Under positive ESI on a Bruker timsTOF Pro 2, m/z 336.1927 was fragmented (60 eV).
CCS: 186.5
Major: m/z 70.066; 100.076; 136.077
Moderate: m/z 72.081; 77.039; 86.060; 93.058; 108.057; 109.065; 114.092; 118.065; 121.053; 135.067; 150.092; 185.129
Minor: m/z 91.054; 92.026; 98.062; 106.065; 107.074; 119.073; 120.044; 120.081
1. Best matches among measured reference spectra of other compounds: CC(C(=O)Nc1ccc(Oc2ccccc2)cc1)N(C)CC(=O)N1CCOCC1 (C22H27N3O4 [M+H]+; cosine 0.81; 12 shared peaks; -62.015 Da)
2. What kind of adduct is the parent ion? [M+H]+
3. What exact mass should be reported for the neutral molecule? 335.1845
4. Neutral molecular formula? C17H25N3O4
5. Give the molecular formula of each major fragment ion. 136.077 C8H10NO+, 100.076 C5H10NO+, 70.066 C4H8N+
6. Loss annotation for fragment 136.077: C9H16N2O3
7. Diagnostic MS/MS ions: 100.076 = methylene-morpholinium, 77.039 = phenyl
8. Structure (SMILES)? COc1cccc(NC(=O)C(C)N(C)CC(=O)N2CCOCC2)c1
